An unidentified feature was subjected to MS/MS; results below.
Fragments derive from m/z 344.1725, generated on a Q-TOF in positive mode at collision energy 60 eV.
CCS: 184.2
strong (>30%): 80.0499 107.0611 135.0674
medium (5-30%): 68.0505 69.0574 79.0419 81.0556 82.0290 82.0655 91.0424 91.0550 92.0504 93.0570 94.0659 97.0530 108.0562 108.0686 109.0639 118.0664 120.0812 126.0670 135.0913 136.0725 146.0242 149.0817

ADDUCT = [M+H]+
FORMULA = C17H21N5O3
NAME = 3-methoxy-4-{2-[(3S,4S)-3-methoxy-4-(1H-1,2,3-triazol-4-yl)pyrrolidin-1-yl]ethoxy}benzonitrile
SMILES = COc1cc(C#N)ccc1OCCN1CC(OC)C(c2c[nH]nn2)C1
